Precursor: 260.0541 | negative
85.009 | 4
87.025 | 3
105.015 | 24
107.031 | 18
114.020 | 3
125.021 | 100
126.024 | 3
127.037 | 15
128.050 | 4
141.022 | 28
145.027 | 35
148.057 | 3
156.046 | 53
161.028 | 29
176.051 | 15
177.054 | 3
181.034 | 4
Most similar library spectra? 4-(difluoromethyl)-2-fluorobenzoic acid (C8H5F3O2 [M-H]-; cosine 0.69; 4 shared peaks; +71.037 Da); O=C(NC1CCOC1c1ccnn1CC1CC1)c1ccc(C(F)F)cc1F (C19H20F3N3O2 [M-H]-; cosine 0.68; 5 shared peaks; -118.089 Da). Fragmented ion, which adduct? [M-H]-. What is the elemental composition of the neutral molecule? C11H10F3NO3. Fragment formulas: 176.051 C10H7FNO-, 148.057 C9H7FN-, 145.027 C7H4F3-, 127.037 C7H5F2-, 125.021 C7H3F2-, 107.031 C7H4F-, 105.015 C7H2F-. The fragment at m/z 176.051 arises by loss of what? CH2F2O2. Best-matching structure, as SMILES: N(C(=O)c1cc(C(F)F)ccc1F)C(C)C(=O)O. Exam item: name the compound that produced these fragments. (2R)-2-{[5-(difluoromethyl)-2-fluorophenyl]formamido}propanoic acid. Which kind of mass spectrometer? Bruker timsTOF Pro 2. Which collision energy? 40 eV. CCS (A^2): 157.9.
